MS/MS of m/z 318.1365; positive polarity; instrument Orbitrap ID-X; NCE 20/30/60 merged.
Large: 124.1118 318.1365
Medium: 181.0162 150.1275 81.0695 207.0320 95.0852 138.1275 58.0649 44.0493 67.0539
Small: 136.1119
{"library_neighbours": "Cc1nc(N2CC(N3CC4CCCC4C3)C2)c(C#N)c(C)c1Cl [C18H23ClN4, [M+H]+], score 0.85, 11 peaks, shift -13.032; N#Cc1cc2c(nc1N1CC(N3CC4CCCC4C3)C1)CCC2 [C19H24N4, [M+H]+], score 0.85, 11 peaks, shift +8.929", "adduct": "[M+H]+", "formula": "C17H20ClN3O", "precursor_ion": "C17H21ClN3O+", "smiles": "Clc1ccc2oc(N3CC(N4CC5CCCC5C4)C3)nc2c1"}
